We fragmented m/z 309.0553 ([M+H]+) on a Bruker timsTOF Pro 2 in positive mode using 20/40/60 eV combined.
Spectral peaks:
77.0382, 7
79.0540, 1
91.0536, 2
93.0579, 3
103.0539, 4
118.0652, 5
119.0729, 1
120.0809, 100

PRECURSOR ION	C15H15Cl2N2O+
FORMULA	C15H14Cl2N2O
RDBE	9
GROUPS	amide, aniline nitrogen, benzene ring, aryl chloride
SMILES	CC(Nc1ccccc1)C(=O)Nc1ccc(Cl)cc1Cl
